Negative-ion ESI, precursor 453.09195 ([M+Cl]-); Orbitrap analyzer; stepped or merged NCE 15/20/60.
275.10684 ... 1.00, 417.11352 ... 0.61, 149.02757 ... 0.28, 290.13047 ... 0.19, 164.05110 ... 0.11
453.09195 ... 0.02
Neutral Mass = 418.1208
Formula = C20H20ClFN4O3
Groups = amide, methoxy, benzene ring, indole, piperidine, aryl fluoride, aryl chloride
Smiles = c1cc(OC)c2cc(C(=O)NC3CCN(C(=O)c4cc(Cl)c[nH]4)CC3)[nH]c2c1F
